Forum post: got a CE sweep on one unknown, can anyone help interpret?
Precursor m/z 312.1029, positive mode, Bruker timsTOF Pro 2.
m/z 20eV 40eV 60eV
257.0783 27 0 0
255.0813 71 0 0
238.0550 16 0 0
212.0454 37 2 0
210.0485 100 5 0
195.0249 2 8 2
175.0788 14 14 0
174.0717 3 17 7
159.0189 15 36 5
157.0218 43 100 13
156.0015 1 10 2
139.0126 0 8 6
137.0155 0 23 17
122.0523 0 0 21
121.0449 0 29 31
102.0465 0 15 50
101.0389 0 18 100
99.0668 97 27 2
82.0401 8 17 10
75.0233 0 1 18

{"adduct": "[M+H]+", "fragments": "255.0813 C11H13ClFN4+, 238.0550 C11H10ClFN3+, 157.0218 C8H7ClF+, 137.0155 C8H6Cl+, 122.0523 C8H7F+, 121.0449 C8H6F+, 101.0389 C8H5+, 99.0668 C3H7N4+", "formula": "C13H15ClFN5O", "smiles": "N(C)C(=O)NCc1cn(C(C)c2cccc(Cl)c2F)nn1"}
